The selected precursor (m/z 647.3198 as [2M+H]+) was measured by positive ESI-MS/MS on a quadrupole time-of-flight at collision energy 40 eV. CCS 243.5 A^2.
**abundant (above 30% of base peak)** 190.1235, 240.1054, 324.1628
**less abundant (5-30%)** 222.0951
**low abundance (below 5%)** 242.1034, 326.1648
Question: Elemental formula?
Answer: C17H25NO3S
Question: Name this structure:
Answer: 2,2-dimethyl-N-{3-[(oxane-4-sulfinyl)methyl]phenyl}propanamide
Question: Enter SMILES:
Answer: N(C(=O)C(C)(C)C)c1cccc(CS(=O)C2CCOCC2)c1
